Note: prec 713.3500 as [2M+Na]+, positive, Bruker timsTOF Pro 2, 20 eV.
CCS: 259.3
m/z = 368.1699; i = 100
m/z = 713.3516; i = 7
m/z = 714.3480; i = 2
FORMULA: C17H23N5O3
PRECURSOR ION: C34H46N10NaO6+
FRAGMENTS: 368.1699 C17H23N5NaO3+
